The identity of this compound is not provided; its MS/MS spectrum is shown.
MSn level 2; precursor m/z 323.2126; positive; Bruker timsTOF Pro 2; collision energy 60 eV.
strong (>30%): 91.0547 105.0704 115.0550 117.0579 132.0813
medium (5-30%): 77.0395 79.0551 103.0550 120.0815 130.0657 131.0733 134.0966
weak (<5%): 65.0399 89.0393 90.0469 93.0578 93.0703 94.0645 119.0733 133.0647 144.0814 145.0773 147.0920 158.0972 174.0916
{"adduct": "[M+H]+", "formula": "C21H26N2O", "groups": "amide, tertiary amine, benzene ring", "name": "N-[2-(3-phenylbutyl)-1,2,3,4-tetrahydroisoquinolin-5-yl]acetamide", "smiles": "CC(=O)Nc1cccc2c1CCN(CCC(C)c1ccccc1)C2"}
